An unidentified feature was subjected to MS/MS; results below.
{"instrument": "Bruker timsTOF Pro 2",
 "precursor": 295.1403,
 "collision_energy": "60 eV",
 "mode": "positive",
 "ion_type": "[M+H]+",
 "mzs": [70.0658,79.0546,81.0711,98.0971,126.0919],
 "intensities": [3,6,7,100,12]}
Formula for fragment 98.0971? C6H12N+. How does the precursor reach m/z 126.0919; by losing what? C6H7N3O3. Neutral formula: C13H18N4O4. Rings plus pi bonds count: 7. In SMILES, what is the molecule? O=C(O)Cn1ccc(NC(=O)CN2CCCCCC2=O)n1.
